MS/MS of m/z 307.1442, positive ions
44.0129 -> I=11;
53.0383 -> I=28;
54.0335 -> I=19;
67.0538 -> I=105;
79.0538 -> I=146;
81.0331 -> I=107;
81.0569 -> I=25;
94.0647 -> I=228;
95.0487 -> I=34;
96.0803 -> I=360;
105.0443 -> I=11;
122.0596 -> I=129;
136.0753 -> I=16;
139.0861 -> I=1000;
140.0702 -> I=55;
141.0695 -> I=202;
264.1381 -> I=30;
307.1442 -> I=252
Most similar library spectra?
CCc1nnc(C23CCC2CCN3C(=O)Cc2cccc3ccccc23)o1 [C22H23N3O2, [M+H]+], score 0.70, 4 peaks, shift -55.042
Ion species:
[M+H]+
Possible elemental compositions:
C19H18N2O2 (+0.3 ppm), C11H19F5N2O2 (+0.8 ppm), C12H23F4O2P (-0.8 ppm), C14H18F4N2O (+4.6 ppm); 17 CHNOPSFCl formulas within 5 ppm
Identify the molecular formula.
C19H18N2O2
Identify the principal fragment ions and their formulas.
139.0861 C7H11N2O+, 96.0803 C6H10N+, 94.0647 C6H8N+
To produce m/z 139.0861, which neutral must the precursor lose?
C12H8O
2D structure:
O=C(Cc1cccc2ccccc12)Nc1onc2c1CCCC2
Which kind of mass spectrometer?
Orbitrap ID-X
Energy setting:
NCE 20/30/60 merged
